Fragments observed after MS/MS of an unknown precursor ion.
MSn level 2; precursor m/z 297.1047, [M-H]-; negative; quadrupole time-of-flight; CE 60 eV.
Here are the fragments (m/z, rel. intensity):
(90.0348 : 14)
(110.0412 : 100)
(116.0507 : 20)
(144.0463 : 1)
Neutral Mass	298.1118
Precursor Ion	C17H14FN2O2-
Fragments	116.0507 C8H6N-; 110.0412 C6H5FN-; 90.0348 C6H4N-
Formula	C17H15FN2O2
Rdbe	11
Groups	amide, benzene ring, aryl fluoride
Smiles	CC(=O)N1c2ccccc2CC1C(=O)Nc1ccc(F)cc1
